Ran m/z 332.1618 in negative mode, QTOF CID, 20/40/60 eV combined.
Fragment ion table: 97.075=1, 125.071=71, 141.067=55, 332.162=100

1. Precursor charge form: [M-H]-
2. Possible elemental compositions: C17H23N3O4 (+0.7 ppm), C10H23N9O2S (-1.4 ppm), C14H24FN3O5 (-2.8 ppm), C12H24ClN7O2 (+3.2 ppm), C18H19N7 (-3.4 ppm); 32 CHNOPSFCl formulas within 10 ppm
3. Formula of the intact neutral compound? C17H23N3O4
4. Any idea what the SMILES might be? CCOc1ccc(-c2nonc2NC(=O)CC(C)C)cc1OCC
